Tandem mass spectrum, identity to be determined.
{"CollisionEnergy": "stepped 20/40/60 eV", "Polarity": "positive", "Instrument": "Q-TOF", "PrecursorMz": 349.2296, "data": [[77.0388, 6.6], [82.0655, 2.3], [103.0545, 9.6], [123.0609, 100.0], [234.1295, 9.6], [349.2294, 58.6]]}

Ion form [M+H]+; neutral M computed as 349.2296 - 1.0073 = 348.2223.
Candidates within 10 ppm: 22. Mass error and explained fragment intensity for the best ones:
C13H29FN8S +1.0 ppm, 92%
C20H29FN2O2 +2.9 ppm, 100%
C12H28N8O4 -3.0 ppm, 87%
C13H26F2N8O +7.4 ppm, 92%
C25H29F -8.6 ppm, 91%
Best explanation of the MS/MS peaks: C20H29FN2O2 (+2.9 ppm, RDBE 7).
Fragments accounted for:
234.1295 C14H17FNO+, loss of C6H13NO
123.0609 C8H8F+, loss of C12H22N2O2
103.0545 C8H7+, loss of C12H23FN2O2
77.0388 C6H5+, loss of C14H25FN2O2; phenyl
Product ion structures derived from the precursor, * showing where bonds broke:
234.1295 *C(=O)C1CCN(Cc2ccc(F)cc2C)CC1
123.0609 *Cc1ccc(F)cc1C
103.0545 *Cc1ccc(*)cc1C
Record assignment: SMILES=C1C(C)OC(C)CN1C(=O)C1CCN(Cc2ccc(F)cc2C)CC1; formula=C20H29FN2O2
